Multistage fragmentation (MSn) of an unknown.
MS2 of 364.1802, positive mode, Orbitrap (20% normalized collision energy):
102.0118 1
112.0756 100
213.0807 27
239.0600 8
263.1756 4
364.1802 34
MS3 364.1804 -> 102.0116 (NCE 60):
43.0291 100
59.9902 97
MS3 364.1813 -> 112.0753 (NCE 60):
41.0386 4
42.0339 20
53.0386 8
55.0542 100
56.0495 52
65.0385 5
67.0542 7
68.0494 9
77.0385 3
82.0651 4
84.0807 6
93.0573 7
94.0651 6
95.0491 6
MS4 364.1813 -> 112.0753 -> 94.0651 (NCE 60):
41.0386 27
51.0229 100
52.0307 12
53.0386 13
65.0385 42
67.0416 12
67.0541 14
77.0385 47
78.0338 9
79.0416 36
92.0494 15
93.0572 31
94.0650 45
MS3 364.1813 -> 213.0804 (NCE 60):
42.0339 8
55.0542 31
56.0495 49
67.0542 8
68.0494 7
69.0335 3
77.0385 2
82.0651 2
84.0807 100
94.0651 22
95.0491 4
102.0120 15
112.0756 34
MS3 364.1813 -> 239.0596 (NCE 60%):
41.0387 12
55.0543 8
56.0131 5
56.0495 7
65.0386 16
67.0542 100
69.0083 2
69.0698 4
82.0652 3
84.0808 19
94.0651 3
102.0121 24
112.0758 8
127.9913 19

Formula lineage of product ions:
C17H26N5O2S+ -(C15H22N2O2)-> C2H4N3S+
C17H26N5O2S+ -(C11H16N4OS)-> C6H10NO+ -(H2O)-> C6H8N+
C17H26N5O2S+ -(C9H13NO)-> C8H13N4OS+
C17H26N5O2S+ -(C8H15N)-> C9H11N4O2S+
Adduct	[M+H]+
Formula	C17H25N5O2S
Smiles	O=C(Nc1nncs1)C1CCN(C(=O)NCC2CC3CCC2C3)CC1
